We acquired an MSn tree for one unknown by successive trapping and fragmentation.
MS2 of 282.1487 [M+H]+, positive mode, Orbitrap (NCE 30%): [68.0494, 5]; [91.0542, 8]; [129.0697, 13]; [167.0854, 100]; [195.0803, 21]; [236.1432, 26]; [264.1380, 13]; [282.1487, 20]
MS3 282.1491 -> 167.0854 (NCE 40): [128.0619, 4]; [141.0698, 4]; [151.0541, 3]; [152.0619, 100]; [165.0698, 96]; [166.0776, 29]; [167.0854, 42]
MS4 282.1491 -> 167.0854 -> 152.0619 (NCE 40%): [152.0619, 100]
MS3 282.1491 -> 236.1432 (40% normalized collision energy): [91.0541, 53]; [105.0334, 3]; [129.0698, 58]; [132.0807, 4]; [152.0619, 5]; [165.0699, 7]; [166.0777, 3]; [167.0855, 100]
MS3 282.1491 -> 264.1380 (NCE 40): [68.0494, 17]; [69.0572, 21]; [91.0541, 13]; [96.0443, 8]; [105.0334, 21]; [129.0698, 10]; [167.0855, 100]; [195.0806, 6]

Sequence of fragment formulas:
C18H20NO2+ -(C5H9NO2)-> C13H11+ -(CH3)-> C12H8+
C18H20NO2+ -(CH2O2)-> C17H18N+
C18H20NO2+ -(H2O)-> C18H18NO+
- Candidate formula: C18H19NO2
- Record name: (S)-2,2-diphenyl-2-(pyrrolidin-3-yl)acetic acid
- Annotation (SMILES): C1NCCC1C(C(=O)O)(c1ccccc1)c1ccccc1
